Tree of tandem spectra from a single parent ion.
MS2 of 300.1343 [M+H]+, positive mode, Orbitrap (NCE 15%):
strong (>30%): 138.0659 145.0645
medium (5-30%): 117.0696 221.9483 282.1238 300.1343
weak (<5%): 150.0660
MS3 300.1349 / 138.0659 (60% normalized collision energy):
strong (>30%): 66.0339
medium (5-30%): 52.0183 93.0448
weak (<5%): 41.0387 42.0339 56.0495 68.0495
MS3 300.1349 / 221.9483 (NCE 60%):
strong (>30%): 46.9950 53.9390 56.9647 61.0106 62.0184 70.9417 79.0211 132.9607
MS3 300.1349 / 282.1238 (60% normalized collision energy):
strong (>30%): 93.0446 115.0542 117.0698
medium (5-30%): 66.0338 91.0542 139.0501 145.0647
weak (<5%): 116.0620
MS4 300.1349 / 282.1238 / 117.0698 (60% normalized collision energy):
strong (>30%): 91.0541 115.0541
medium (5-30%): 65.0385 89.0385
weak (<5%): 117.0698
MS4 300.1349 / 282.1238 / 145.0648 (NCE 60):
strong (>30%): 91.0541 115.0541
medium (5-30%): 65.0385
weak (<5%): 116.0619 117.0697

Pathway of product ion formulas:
C16H18N3O3+, minus C10H10O2 gives C6H8N3O+
C16H18N3O3+, minus H2O gives C16H16N3O2+, minus C7H7N3O2 gives C9H9+
C16H18N3O3+, minus H2O gives C16H16N3O2+, minus C6H7N3O gives C10H9O+
Formula	C16H17N3O3
Smiles	Cc1cc(C(=O)NCC(Cc2ccccc2)C(=O)O)ncn1
